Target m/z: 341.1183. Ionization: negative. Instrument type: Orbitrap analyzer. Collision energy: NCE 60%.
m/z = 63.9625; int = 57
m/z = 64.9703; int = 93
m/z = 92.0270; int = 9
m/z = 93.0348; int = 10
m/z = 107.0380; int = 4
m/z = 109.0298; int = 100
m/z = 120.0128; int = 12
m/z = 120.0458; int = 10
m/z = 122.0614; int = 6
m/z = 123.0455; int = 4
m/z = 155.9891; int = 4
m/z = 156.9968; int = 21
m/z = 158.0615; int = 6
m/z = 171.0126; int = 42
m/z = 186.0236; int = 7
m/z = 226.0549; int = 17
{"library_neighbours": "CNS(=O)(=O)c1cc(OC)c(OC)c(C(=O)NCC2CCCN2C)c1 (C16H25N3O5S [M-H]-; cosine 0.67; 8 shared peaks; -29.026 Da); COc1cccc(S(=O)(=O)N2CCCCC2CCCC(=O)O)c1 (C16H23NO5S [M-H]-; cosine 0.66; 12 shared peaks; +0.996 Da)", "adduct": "[M-H]-", "formula": "C15H22N2O5S", "groups": "carboxylic acid, methoxy, tertiary amine, sulfonamide, benzene ring", "smiles": "COc1ccc(C(=O)O)c(S(=O)(=O)NCC2CC(N(C)C)C2)c1"}
